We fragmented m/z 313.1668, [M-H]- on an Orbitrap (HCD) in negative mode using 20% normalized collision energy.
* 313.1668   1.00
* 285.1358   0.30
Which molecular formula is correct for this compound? C17H22N4O2
The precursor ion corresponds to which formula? C17H21N4O2-
What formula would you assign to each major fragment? 285.1358 C15H17N4O2-
What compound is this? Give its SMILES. n1c(C)[nH]c2c1CCC(C(=O)NCc1cccnc1OCC)C2
